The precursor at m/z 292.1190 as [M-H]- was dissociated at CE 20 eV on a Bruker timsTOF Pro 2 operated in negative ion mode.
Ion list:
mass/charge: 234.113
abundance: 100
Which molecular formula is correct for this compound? C15H19NO5
Annotated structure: Cc1cc(C(=O)N2CCOCC2)cc(C)c1OCC(=O)O
